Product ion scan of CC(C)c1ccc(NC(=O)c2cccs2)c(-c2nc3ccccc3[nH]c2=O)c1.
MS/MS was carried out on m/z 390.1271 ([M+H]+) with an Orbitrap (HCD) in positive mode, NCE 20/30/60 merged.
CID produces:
30-100%: 110.9896 [C5H3OS+]. 5-30%: 262.1338 [C17H16N3+], 390.1267 [C22H20N3O2S+]. 0-5%: 306.1238 [C18H16N3O2+], 372.1163 [C22H18N3OS+].
